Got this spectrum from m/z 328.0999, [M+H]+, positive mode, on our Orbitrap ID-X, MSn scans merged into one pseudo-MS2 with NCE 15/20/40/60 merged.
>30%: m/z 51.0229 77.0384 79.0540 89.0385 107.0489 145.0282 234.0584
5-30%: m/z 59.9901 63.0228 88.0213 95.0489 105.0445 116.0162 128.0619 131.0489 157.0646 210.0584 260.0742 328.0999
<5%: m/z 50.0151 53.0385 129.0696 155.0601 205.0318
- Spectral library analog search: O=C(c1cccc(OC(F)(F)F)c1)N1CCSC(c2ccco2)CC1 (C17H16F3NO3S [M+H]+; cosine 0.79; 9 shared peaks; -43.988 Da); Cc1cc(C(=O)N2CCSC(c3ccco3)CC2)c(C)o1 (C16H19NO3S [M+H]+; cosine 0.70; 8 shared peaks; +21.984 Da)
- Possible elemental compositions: C18H17NO3S (-0.9 ppm), C10H21N3O5S2 (+1.1 ppm), C9H19FN5O3PS (-1.2 ppm), C11H23ClN3O2PS (-3.3 ppm), C18H15ClFN3 (-3.8 ppm); 31 CHNOPSFCl formulas within 5 ppm
- MolecularFormula: C18H17NO3S
- Which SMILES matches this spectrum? O=C(c1cc2ccccc2o1)N1CCSC(c2ccco2)CC1
